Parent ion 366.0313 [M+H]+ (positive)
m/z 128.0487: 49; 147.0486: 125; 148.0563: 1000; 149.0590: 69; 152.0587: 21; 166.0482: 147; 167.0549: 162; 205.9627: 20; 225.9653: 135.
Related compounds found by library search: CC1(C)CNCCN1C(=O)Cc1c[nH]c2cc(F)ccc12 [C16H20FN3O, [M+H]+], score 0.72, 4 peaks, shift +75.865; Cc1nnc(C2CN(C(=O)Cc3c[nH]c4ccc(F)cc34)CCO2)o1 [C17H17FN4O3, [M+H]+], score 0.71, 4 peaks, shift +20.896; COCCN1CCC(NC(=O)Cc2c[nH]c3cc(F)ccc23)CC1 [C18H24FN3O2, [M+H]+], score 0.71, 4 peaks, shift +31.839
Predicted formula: C14H15BrF3NO2
Any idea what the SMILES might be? O=C(NC(CO)c1ccc(Br)cc1C(F)(F)F)C1CCC1
Structure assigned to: N-{1-[4-bromo-2-(trifluoromethyl)phenyl]-2-hydroxyethyl}cyclobutanecarboxamide
Instrument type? Bruker timsTOF Pro 2
Energy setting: 60 eV
CCS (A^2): 172.6
